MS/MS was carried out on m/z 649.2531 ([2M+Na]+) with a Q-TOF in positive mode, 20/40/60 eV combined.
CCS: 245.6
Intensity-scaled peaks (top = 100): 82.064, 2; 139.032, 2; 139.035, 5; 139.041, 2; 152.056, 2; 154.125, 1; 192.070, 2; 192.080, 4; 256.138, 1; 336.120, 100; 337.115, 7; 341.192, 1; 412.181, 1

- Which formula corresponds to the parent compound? C18H19NO4
- Groups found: carboxylic acid, amide, benzene ring
- What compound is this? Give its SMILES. OC(=O)C(Cc1cccc2ccccc12)NC(=O)C1CCCO1
